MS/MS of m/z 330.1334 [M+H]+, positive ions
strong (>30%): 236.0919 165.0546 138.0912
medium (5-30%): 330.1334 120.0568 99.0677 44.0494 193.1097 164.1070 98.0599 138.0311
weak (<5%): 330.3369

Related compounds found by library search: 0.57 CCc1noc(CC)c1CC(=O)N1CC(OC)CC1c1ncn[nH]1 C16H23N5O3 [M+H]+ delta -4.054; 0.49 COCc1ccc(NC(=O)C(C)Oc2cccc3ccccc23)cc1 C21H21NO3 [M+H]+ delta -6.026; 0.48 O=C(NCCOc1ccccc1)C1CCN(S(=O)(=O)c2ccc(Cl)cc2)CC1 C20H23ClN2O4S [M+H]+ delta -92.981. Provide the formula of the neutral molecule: C18H19NO5. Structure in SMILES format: CC(Oc1ccc2c(c1)OCO2)C(=O)NCCOc1ccccc1. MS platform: Orbitrap ID-X. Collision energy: NCE 20.
